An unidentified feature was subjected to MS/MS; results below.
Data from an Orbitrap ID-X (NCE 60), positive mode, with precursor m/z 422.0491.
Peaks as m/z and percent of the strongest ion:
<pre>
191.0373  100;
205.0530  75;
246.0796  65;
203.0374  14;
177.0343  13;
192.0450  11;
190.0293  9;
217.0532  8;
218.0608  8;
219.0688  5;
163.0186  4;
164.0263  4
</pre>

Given [M+H]+, one obtains M = 422.0491 - 1.0073 = 421.0418 Da.
138 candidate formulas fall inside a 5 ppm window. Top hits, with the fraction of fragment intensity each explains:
C14H8FN7O8 0.0 ppm, 100%
C19H17Cl2N3O2S -0.1 ppm, 100%
C18H11N7O2S2 +0.6 ppm, 100%
C17H11Cl2F2N7 -0.7 ppm, 100%
C15H12N5O8P -1.2 ppm, 100%
Fragments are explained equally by C19H17Cl2N3O2S and C14H8FN7O8; identified formula C19H17Cl2N3O2S (-0.1 ppm, RDBE 12).
Consistent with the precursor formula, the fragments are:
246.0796 C13H13ClN3+, loss of C6H5ClO2S
219.0688 C12H12ClN2+, loss of C7H6ClNO2S
217.0532 C12H10ClN2+, loss of C7H8ClNO2S
205.0530 C11H10ClN2+, loss of C8H8ClNO2S
203.0374 C11H8ClN2+, loss of C8H10ClNO2S
191.0373 C10H8ClN2+, loss of C9H10ClNO2S
164.0263 C9H7ClN+, loss of C10H11ClN2O2S
Candidate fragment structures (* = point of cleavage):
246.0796 *N1CCN(c2ccnc3cc(Cl)ccc23)CC1
164.0263 *c1ccnc2cc(Cl)ccc12
Spectrum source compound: O=S(=O)(c1ccc(Cl)cc1)N1CCN(c2ccnc3cc(Cl)ccc23)CC1, C19H17Cl2N3O2S.
What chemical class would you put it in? Piperazines
